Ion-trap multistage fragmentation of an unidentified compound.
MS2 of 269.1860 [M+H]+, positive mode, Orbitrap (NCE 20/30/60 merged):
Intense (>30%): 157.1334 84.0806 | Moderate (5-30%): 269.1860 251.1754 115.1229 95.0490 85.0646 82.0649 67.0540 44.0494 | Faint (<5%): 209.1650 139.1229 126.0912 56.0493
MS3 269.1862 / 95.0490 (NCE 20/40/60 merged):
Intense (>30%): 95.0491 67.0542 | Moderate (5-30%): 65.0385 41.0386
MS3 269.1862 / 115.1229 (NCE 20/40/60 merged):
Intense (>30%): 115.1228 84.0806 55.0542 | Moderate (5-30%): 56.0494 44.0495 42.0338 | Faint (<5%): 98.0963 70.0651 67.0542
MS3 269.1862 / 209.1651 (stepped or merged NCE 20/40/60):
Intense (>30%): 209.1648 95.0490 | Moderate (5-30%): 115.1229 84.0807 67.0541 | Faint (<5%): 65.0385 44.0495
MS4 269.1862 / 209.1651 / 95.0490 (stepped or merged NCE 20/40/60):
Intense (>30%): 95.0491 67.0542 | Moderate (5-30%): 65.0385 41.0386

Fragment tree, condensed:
C14H25N2O3+, minus C8H18N2O2 gives C6H7O+
C14H25N2O3+, minus C8H10O3 gives C6H15N2+
C14H25N2O3+, minus C2H4O2 gives C12H21N2O+, minus C6H14N2 gives C6H7O+
Which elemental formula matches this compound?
C14H24N2O3
Annotation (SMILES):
CC(=O)N1CCC(CN(C)C(=O)C2(O)CCCC2)C1
